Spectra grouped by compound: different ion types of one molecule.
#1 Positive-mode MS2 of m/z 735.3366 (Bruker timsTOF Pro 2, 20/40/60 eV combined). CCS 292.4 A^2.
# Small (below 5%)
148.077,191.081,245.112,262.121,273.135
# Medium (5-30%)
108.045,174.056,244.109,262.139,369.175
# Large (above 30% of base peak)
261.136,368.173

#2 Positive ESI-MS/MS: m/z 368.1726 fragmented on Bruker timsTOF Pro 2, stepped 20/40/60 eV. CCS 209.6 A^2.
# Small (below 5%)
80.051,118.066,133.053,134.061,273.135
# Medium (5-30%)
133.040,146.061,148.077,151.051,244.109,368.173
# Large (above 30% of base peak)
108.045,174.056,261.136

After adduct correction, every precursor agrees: 367.1647 from 735.3366 as [2M+H]+; 367.1653 from 368.1726 as [M+H]+.
Question: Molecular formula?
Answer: C19H21N5O3
Question: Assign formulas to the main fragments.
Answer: from the [M+H]+ precursor, 261.136 C13H17N4O2+; 244.109 C13H14N3O2+; 151.051 C7H7N2O2+; 133.040 C7H5N2O+; 108.045 C6H6NO+
Question: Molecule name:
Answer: N-[(6-hydroxypyridin-3-yl)methyl]-5-methyl-1-[4-(propan-2-yloxy)phenyl]-1H-1,2,3-triazole-4-carboxamide
Question: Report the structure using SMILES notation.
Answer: Cc1c(C(=O)NCc2ccc(O)nc2)nnn1-c1ccc(OC(C)C)cc1
